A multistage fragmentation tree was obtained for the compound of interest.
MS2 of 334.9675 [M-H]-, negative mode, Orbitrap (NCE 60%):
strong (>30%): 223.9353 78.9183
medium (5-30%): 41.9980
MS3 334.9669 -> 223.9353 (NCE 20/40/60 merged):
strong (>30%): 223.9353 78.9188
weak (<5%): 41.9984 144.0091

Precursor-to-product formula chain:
C13H8BrN2O4- -(C5H5NO2)-> C8H3BrNO2-
Which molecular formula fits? C13H9BrN2O4. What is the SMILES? O=C1CCC(N2C(=O)c3ccc(Br)cc3C2=O)C(=O)N1. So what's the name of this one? 5-bromo-2-(2,6-dioxopiperidin-3-yl)isoindoline-1,3-dione.
